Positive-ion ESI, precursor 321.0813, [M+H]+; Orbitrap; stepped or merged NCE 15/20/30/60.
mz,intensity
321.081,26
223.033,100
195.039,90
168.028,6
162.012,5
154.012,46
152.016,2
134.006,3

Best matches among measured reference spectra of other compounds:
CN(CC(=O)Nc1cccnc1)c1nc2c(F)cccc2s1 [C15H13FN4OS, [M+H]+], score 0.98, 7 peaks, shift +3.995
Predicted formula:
C14H13FN4O2S
Predicted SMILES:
Cc1cc(NC(=O)CN(C)c2nc3c(F)cccc3s2)no1
